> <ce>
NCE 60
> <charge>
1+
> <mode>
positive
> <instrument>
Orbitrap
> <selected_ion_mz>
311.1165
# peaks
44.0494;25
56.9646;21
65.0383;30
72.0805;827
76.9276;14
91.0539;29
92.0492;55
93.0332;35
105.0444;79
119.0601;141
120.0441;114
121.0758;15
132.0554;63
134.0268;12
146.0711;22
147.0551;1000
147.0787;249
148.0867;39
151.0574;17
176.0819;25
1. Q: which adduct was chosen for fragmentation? [M+H]+
2. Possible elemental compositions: C12H22O7S (+1.9 ppm), C13H18N4O3S (-2.4 ppm), C14H24Cl2O3 (-3.3 ppm), C21H14N2O (-4.5 ppm); 20 CHNOPSFCl formulas within 5 ppm
3. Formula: C13H18N4O3S
4. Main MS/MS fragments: 147.0787 C8H9N3+; 147.0551 C8H7N2O+; 119.0601 C7H7N2+; 105.0444 C6H5N2+; 72.0805 C4H10N+
5. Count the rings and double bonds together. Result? 7
6. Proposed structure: O=S(=O)(NCCn1cc(-c2ccoc2)cn1)N1CCCC1
